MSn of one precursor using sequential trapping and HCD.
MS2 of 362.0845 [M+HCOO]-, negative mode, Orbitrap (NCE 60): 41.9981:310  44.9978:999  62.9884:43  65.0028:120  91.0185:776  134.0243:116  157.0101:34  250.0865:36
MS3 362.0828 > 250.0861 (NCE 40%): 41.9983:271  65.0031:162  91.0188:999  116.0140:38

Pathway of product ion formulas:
C18H14F2NO5- -(C2H2F2O3)-> C16H12NO2-
Question: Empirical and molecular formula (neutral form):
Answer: C17H13F2NO3
Question: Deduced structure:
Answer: O=C(NC1Cc2ccccc2C1)c1ccc2c(c1)OC(F)(F)O2
